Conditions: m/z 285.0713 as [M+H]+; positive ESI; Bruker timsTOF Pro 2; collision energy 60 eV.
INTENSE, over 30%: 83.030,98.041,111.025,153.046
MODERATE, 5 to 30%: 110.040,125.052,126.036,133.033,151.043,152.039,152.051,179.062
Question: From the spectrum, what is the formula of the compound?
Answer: C12H13FN2O3S
Question: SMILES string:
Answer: CC1CS(=O)(=O)CC1Nc1nc2ccc(F)cc2o1
Question: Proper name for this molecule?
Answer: rac-(3R,4S)-3-[(6-fluoro-1,3-benzoxazol-2-yl)amino]-4-methyl-1lambda6-thiolane-1,1-dione
